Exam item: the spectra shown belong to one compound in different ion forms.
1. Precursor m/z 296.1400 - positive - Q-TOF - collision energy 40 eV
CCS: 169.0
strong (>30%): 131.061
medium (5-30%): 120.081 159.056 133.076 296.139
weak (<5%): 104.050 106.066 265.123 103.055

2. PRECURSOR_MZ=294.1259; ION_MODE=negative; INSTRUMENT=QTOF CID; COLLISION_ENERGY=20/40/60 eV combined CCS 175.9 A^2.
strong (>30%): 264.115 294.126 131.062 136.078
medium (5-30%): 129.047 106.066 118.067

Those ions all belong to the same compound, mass 295.1327 from 296.1400 as [M+H]+, 295.1332 from 294.1259 as [M-H]-.
formula	C17H17N3O2
fragments	from the [M+H]+ precursor, 159.056 C9H7N2O+; 133.076 C8H9N2+; 131.061 C8H7N2+; 120.081 C8H10N+
smiles	O=C(Cc1c[nH]c2ncccc12)Nc1ccc(CCO)cc1
